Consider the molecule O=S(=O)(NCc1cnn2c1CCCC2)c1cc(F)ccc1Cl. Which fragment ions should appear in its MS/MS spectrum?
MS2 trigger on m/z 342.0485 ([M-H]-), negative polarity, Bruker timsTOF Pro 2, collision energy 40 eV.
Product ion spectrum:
BIG PEAKS (30-100%): 144.0015	207.9644 [C6H4ClFNO2S-]. MID-SIZE PEAKS (5-30%): 77.9652 [NO2S-]. SMALL PEAKS (0-5%): 108.0273.
